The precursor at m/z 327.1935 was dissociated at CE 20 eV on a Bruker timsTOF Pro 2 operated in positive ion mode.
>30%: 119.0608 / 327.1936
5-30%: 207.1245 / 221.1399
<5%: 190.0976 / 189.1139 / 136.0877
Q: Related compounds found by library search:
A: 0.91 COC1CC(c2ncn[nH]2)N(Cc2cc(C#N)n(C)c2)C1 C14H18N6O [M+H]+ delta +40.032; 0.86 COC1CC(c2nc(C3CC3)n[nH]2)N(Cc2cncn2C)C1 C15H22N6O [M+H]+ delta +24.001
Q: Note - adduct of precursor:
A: [M+H]+
Q: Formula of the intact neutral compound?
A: C17H22N6O
Q: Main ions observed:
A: 221.1399 C11H17N4O+, 207.1245 C10H15N4O+, 190.0976 C10H12N3O+, 119.0608 C7H7N2+
Q: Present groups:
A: secondary amine, nitrile
Q: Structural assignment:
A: n1(C)cc(CNCC2CCC(c3nc(C4CC4)n[nH]3)O2)cc1C#N
